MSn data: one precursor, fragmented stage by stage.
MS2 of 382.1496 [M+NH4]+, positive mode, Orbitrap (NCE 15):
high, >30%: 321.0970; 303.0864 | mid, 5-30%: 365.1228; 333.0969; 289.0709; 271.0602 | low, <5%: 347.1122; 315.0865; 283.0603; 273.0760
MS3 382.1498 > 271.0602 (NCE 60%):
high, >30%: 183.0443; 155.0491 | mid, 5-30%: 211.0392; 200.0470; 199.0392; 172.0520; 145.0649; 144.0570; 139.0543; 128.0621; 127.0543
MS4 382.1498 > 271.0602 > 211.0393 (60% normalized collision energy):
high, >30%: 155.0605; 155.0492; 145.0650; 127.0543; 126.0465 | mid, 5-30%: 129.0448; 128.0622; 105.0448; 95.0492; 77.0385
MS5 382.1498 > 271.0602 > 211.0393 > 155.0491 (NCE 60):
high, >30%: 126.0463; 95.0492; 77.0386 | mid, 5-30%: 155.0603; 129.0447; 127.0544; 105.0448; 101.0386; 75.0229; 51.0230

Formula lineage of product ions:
C18H24NO8+ -(C3H13NO3)-> C15H11O5+ -(C2H4O2)-> C13H7O3+ -(C2O2)-> C11H7O+
Formula: C18H20O8
Assign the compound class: Indanes / Indanones
Structure, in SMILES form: COC(=O)CC1CC2(C(=O)c3c(O)cccc3C2(O)C(=O)OC)C(C)O1
